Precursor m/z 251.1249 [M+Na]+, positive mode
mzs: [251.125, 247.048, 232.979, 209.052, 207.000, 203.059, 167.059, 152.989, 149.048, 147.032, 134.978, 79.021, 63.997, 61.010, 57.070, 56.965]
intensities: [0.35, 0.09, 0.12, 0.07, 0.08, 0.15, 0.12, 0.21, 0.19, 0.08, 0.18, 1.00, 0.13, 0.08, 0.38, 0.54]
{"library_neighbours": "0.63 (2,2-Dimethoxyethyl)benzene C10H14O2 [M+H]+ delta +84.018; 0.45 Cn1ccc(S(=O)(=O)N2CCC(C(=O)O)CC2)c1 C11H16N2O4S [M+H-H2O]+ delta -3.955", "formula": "C12H20O4", "diagnostic_ions": "57.070 = butyl cation", "np_class": "Fatty acids / Fatty esters / Wax monoesters", "smiles": "CCCCOC(=O)C=CC(=O)OCCCC", "name": "Dibutyl", "reported_from": "Festuca rubra, Festuca arundinacea", "instrument": "Orbitrap ID-X", "collision_energy": "stepped or merged NCE 20/30/60"}
